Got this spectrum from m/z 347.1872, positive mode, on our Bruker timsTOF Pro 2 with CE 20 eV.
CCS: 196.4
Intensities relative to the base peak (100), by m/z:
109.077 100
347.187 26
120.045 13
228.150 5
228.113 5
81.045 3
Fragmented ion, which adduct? [M+H]+. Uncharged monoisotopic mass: 346.1794. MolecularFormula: C21H22N4O. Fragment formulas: 228.113 C13H14N3O+; 120.045 C7H6NO+; 109.077 C6H9N2+. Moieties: amide, aniline nitrogen, benzene ring, imidazole. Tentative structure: CCn1ccnc1CNc1ccc(C(=O)N2CCc3ccccc32)cc1.
